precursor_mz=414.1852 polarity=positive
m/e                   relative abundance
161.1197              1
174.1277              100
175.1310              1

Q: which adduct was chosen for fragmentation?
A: [M+H]+
Q: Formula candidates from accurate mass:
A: C14H26ClF6N5 (-0.4 ppm), C22H25ClFN5 (-0.8 ppm), C22H27N3O3S (+1.5 ppm); 58 CHNOPSFCl formulas within 5 ppm
Q: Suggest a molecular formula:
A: C22H27N3O3S
Q: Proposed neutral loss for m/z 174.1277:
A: C10H12N2O3S
Q: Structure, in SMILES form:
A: Cc1cc(C)c2c(c1)N(CC(=O)N1c3ccc(S(N)(=O)=O)cc3CC1C)CCC2
Q: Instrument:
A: Orbitrap ID-X
Q: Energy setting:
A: 30% (normalized)
